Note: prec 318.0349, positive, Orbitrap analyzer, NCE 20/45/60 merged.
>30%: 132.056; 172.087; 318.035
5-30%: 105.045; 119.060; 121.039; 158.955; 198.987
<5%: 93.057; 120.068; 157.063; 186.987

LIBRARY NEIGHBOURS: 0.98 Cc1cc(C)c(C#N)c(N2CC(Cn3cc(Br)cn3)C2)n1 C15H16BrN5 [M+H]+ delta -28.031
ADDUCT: [M+H]+
FORMULA: C13H12BrN5
FRAGMENTS: 198.987 C7H8BrN2+, 172.087 C10H10N3+, 132.056 C7H6N3+, 119.060 C7H7N2+, 105.045 C6H5N2+
SMILES: N#Cc1ccc(N2CC(Cn3cc(Br)cn3)C2)nc1
